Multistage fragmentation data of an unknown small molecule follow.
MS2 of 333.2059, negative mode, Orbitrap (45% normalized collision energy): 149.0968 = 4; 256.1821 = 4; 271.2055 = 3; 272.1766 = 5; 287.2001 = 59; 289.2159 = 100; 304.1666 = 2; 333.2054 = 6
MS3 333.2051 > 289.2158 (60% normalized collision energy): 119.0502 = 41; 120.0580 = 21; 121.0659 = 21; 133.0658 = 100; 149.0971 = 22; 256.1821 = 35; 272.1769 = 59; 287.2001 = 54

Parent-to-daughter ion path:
C20H29O4- -(CO2)-> C19H29O2-
Which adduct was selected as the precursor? [M-H]-. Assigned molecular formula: C20H30O4. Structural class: Organoheterocyclic compounds / Naphthofurans. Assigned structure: C1=C2C(C)C3CCC4C(C)(C)CCC(O)C4(C)C3CC2(O)OC1=O.
